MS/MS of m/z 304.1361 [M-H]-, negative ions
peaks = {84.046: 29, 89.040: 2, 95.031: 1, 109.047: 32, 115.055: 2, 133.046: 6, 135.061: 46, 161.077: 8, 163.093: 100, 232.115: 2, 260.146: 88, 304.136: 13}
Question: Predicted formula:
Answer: C17H20FNO3
Question: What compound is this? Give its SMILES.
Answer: O=C(O)C1(C(=O)N2CCC(Cc3cccc(F)c3)CC2)CC1
Question: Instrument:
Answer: Bruker timsTOF Pro 2
Question: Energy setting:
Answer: stepped 20/40/60 eV
Question: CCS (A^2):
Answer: 179.3
